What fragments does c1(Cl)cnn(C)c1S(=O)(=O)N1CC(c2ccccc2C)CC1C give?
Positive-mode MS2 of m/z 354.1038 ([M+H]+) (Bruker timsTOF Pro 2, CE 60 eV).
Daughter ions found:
75.9962 : 21; 80.0381 : 23 = C4H4N2+; 81.0462 : 17 = C4H5N2+; 89.0038 : 21; 90.0117 : 14; 91.0552 : 32 = C7H7+; 105.0709 : 68 = C8H9+; 115.0065 : 21 = C4H4ClN2+; 115.0550 : 17 = C9H7+; 116.0143 : 47; 116.0624 : 14 = C9H8+; 117.0220 : 100 = C4H6ClN2+; 128.0628 : 14 = C10H8+; 129.0707 : 39 = C10H9+; 131.0862 : 19 = C10H11+; 144.0942 : 14 = C11H12+
Collision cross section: 184.1
